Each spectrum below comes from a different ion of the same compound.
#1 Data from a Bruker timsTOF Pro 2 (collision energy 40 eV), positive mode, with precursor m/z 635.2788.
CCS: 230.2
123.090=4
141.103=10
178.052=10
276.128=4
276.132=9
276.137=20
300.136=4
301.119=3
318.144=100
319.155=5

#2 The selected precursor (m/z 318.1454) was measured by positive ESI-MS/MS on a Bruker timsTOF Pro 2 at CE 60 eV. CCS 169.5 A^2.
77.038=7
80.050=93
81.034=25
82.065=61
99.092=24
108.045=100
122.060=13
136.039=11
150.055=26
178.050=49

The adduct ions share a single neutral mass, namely 317.1358 from 635.2788 as [2M+H]+, 317.1381 from 318.1454 as [M+H]+.
Formula: C16H19N3O4
Fragments: from the [2M+H]+ precursor, 318.144 C16H20N3O4+, 276.132 C14H18N3O3+, 141.103 C7H13N2O+, 123.090 C7H11N2+
Smiles: O=C(c1cc(NC(C)=O)ccc1O)N1C2CCC1CC(=O)NC2
